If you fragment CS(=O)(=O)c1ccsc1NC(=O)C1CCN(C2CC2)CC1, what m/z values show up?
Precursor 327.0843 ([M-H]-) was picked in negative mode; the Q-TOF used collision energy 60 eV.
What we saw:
{"m_z": [63.9622, 78.9863, 95.9915, 96.9996, 111.9865, 123.9857, 138.0924, 143.9589, 159.9540, 165.0241, 174.9763, 178.0344, 187.0877, 191.0291, 219.0607, 220.0679], "i": [9, 27, 100, 42, 17, 4, 5, 4, 12, 4, 17, 5, 7, 6, 6, 7], "ann": ["O2S-", "CH3O2S-", "C4H2NS-", "C4H3NS-", "", "C5H2NOS-", "C8H12NO-", "C4H2NOS2-", "C4H2NO2S2-", "C8H7NOS-", "C5H5NO2S2-", "C9H8NOS-", "", "", "C11H11N2OS-", "C11H12N2OS-"]}
